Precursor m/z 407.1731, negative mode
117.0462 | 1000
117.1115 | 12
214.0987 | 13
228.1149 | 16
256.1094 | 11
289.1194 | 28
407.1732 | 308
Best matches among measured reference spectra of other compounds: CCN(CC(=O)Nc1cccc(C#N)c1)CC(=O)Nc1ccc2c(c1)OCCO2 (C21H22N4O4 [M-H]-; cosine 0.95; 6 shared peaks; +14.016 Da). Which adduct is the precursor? [M-H]-. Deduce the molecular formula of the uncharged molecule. C22H24N4O4. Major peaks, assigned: 117.0462 C7H5N2-. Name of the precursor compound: N-(4-cyanophenyl)-2-({[(2,3-dihydro-1,4-benzodioxin-6-yl)carbamoyl]methyl}(ethyl)amino)propanamide. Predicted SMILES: CCN(CC(=O)Nc1ccc2c(c1)OCCO2)C(C)C(=O)Nc1ccc(C#N)cc1. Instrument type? Bruker timsTOF Pro 2. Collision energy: 20 eV. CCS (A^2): 204.8.
